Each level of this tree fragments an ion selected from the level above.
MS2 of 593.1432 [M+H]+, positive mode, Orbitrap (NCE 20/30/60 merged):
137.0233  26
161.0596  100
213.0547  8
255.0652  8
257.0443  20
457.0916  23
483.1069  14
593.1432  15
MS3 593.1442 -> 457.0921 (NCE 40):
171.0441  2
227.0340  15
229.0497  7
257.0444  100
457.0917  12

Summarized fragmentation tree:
C34H25O10+ -(C8H8O2)-> C26H17O8+
{"formula": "C34H24O10", "class": "2-arylbenzofuran flavonoids", "name": "Mulberrofuran q", "smiles": "O1c2cc(O)ccc2C2CC1(C)C(=O)C1c3c(O)cc(-c4cc5ccc(O)cc5o4)cc3OC3(c4ccc(O)cc4O)OC213", "reported_from": "Morus alba, Morus mongolica"}
